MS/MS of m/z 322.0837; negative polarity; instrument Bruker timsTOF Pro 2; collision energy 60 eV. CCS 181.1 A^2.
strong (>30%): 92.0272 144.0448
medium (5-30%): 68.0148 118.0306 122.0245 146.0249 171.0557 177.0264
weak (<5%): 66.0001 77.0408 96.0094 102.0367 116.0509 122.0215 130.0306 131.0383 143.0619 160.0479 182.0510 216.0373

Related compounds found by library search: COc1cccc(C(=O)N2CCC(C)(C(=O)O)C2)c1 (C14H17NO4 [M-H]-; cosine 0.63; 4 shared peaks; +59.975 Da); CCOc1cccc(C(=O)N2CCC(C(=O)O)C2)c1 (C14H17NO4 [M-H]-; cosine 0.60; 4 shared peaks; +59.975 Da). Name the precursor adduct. [M-H]-. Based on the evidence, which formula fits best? C17H13N3O4. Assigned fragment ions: 146.0249 C8H4NO2-, 144.0448 C9H6NO-, 122.0245 C6H4NO2-. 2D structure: [O-][N+](=O)c1cccc(C(=O)NCc2coc(-c3ccccc3)n2)c1.
